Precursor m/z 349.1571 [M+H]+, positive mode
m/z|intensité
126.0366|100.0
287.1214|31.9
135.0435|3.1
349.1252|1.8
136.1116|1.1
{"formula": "C18H24N2O3S", "precursor_ion": "C18H25N2O3S+", "fragments": "287.1214 C16H19N2OS+; 126.0366 C6H8NS+", "groups": "alcohol; urea; benzene ring; thiophene", "smiles": "O=C(NCCCc1ccccc1)NCC(OCCO)c1cccs1", "instrument": "Orbitrap ID-X", "collision_energy": "NCE 20"}
